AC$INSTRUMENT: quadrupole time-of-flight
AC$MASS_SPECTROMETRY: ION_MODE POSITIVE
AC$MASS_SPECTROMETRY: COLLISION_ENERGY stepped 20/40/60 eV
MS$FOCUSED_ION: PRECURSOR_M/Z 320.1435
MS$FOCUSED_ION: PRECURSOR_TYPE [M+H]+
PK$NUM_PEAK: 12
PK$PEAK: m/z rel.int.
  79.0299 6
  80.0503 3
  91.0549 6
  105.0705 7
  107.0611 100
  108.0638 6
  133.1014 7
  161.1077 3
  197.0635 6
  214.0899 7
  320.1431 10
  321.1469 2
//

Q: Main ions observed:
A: 214.0899 C10H16NO2S+, 133.1014 C10H13+, 107.0611 C6H7N2+
Q: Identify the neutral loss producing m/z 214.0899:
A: C6H6N2
Q: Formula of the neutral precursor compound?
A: C16H21N3O2S
Q: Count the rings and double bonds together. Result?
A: 8
Q: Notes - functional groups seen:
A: sulfonamide, benzene ring
Q: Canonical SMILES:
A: CC(NS(=O)(=O)c1ccc(C(C)(C)C)cc1)c1cnccn1
